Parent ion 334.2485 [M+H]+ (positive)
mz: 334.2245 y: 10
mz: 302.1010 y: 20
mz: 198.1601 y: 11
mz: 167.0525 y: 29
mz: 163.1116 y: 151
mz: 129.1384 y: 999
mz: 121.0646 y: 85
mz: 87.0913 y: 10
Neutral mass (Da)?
333.2416
Formula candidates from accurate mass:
C19H31N3O2 (-1.2 ppm), C12H31N9S (-3.3 ppm), C12H28FN9O (+3.4 ppm), C16H32FN3O3 (-4.6 ppm); 5 CHNOPSFCl formulas within 5 ppm
From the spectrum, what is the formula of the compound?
C19H31N3O2
Write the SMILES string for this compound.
CC(C)Oc1ccc(C(C)NC(=O)N2CCN(C(C)C)CC2)cc1
Instrument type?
Orbitrap ID-X
CE:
20% (normalized)
